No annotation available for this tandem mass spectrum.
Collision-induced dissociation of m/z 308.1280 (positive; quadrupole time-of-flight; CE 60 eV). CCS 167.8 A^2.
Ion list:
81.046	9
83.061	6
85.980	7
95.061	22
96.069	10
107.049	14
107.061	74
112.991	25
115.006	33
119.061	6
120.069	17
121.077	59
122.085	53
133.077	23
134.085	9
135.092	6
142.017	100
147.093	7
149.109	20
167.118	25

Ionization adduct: [M+H]+
Exact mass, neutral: 307.1200
Ion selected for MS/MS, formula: C14H19ClN5O+
Give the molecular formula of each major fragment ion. 142.017 C5H5ClN3+, 122.085 C7H10N2+, 121.077 C7H9N2+, 115.006 C4H4ClN2+, 107.061 C6H7N2+
Ion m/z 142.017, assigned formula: C5H5ClN3+
Precursor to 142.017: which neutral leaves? C9H14N2O
What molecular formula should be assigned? C14H18ClN5O
Ring/double-bond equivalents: 8
Detected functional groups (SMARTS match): aniline nitrogen, imidazole, pyrimidine, aryl chloride
What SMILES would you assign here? Cn1ccnc1C1OCCCC1CNc1ncc(Cl)cn1
